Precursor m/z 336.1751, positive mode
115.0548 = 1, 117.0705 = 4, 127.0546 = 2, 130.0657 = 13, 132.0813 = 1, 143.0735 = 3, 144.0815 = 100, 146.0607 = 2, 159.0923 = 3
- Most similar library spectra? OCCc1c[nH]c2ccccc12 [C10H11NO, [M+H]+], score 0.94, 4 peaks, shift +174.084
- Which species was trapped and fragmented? [M+H]+
- Formulas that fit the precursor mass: C14H23F6NO (-1.7 ppm), C17H25N3O2S (+3.2 ppm), C19H23F2NO2 (-5.6 ppm), C10H22FN9OS (+7.8 ppm); 35 CHNOPSFCl formulas within 10 ppm
- Suggest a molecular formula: C17H25N3O2S
- Give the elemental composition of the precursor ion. C17H26N3O2S+
- Annotated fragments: 144.0815 C10H10N+; 130.0657 C9H8N+
- Top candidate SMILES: CN(C1CCCCC1)S(=O)(=O)NCCc1c[nH]c2ccccc12
- What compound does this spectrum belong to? [cyclohexyl(methyl)sulfamoyl][2-(1H-indol-3-yl)ethyl]amine
- MS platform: Bruker timsTOF Pro 2
- CE: 40 eV
- CCS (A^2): 170.6
